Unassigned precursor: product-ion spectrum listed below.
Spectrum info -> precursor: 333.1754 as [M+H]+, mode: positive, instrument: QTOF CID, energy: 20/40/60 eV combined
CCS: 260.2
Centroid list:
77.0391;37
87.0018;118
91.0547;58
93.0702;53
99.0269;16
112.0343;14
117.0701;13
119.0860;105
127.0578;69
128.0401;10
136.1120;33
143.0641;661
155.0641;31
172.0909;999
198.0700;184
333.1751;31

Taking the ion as [M+H]+, the neutral mass is 333.1754 - 1.0073 = 332.1681 Da.
Formula: C17H24N4OS, +3.1 ppm, RDBE 8 (one of 35 candidates at 10 ppm).
Fragment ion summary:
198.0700 C8H12N3OS+, loss of C9H13N
172.0909 C7H14N3S+, loss of C10H11NO
143.0641 C6H11N2S+, loss of C11H14N2O
119.0860 C9H11+, loss of C8H14N4OS
93.0702 C7H9+, loss of C10H16N4OS
91.0547 C7H7+, loss of C10H18N4OS; benzyl/tropylium
87.0018 C2H3N2S+, loss of C15H22N2O
Structural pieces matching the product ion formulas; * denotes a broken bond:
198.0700 *C(=O)NCc1nnc(C(C)(C)C)s1
172.0909 *NCc1nnc(C(C)(C)C)s1
143.0641 *c1nnc(C(C)(C)C)s1
119.0860 *CCc1ccccc1C
Structure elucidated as Cc1ccccc1CCNC(=O)NCc1nnc(C(C)(C)C)s1; its formula is C17H24N4OS.
